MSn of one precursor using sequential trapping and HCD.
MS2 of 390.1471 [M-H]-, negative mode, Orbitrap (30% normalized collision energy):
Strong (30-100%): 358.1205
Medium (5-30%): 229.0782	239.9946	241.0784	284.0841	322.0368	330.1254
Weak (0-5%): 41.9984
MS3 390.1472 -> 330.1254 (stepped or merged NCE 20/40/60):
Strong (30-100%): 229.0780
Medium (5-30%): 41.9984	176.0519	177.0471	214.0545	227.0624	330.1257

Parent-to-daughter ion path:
C19H21FN3O5- -(C2H4O2)-> C17H17FN3O3-
Best-fit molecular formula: C19H22FN3O5
Structure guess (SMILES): C(=O)(OCC)N1CCC(Nc2c(C(=O)OC)c(=O)[nH]c3ccc(F)cc23)CC1
Compound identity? METHYL 4-{[1-(ETHOXYCARBONYL)PIPERIDIN-4-YL]AMINO}-6-FLUORO-2-OXO-1,2-DIHYDROQUINOLINE-3-CARBOXYLATE
